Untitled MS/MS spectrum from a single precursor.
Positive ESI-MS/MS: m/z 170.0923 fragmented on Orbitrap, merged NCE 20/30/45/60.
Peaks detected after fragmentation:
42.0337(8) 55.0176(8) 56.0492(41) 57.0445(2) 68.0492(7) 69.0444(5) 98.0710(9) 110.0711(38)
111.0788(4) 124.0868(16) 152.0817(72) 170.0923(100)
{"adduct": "[M+H]+", "formula": "C7H11N3O2", "smiles": "Cc1nnc(CCC(=O)O)n1C"}
